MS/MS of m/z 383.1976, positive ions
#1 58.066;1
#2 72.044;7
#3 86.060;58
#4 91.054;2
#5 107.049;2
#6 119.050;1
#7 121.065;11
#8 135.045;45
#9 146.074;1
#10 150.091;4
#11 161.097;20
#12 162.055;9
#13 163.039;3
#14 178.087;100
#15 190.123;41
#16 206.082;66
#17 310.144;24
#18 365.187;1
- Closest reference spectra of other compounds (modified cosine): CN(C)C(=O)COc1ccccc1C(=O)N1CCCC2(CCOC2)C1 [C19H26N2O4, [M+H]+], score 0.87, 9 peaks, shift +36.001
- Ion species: [M+H]+
- So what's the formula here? C22H26N2O4
- Fragment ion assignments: 206.082 C11H12NO3+; 190.123 C12H16NO+; 178.087 C10H12NO2+; 135.045 C8H7O2+; 86.060 C4H8NO+
- Substructures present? amide, methoxy, benzene ring, pyrrolidine
- SMILES: COc1ccccc1C1CCN(C(=O)c2ccccc2OCC(=O)N(C)C)C1
- Instrument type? Bruker timsTOF Pro 2
- Which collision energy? 40 eV
- CCS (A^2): 196.1
